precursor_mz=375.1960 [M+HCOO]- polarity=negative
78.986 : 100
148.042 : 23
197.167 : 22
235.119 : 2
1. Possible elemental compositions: C16H30N2O3S (+0.3 ppm), C18H31ClO3 (+4.9 ppm), C17H31O4P (+5.5 ppm); 22 CHNOPSFCl formulas within 10 ppm
2. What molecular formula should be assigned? C16H30N2O3S
3. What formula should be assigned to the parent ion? C17H31N2O5S-
4. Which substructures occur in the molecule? sulfone; urea; pyrrolidine
5. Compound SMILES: CCC1(CC)CCC(NC(=O)N2CCC(S(C)(=O)=O)C2)CC1
6. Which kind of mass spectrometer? Bruker timsTOF Pro 2
7. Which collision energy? 40 eV
8. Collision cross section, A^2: 193.7
